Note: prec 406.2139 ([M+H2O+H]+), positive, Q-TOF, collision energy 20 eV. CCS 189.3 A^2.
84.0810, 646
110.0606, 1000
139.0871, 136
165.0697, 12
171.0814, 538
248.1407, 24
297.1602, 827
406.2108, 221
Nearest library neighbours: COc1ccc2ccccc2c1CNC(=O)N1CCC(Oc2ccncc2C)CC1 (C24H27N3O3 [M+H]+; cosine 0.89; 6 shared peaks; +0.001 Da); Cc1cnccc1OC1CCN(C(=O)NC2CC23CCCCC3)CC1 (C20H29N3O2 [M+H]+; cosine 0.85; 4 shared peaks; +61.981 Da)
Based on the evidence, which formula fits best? C21H29N3O2S
Peak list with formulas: 171.0814 C12H11O+, 139.0871 C7H11N2O+, 110.0606 C6H8NO+, 84.0810 C5H10N+
SMILES: c1(C(C)(C)NCC(=O)N2CCCCCC2c2ccc(OC)cc2)nccs1
